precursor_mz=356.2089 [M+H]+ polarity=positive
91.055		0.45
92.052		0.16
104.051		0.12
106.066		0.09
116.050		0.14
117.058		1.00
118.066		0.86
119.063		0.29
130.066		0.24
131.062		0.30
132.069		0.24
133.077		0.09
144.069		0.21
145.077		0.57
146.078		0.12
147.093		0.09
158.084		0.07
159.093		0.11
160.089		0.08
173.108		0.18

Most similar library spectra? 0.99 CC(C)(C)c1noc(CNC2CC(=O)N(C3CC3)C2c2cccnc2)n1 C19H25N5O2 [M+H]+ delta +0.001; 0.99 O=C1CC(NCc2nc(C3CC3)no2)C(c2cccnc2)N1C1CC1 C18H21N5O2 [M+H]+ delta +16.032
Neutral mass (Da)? 355.2008
Neutral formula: C19H25N5O2
Product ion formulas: 173.108 C11H13N2+; 145.077 C9H9N2+; 144.069 C9H8N2+; 132.069 C8H8N2+; 131.062 C8H7N2+; 130.066 C9H8N+; 118.066 C8H8N+; 117.058 C8H7N+
Annotated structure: CC(C)Cc1noc(CNC2CC(=O)N(C3CC3)C2c2cccnc2)n1
Which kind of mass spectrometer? Bruker timsTOF Pro 2
Which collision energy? 60 eV
CCS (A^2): 189.7
